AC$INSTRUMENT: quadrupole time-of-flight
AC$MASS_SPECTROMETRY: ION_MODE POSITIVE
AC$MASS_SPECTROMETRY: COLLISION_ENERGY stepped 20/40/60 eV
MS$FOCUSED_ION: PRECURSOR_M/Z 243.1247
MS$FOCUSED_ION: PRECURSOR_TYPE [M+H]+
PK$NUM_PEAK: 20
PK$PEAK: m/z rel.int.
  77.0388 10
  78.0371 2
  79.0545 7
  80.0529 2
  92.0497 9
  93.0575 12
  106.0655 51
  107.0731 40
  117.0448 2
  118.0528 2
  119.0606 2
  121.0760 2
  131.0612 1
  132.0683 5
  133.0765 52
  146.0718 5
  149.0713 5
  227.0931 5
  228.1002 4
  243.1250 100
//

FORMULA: C13H14N4O
SMILES: Cc1ccc(Cc2noc(C(C)(C)C#N)n2)cn1
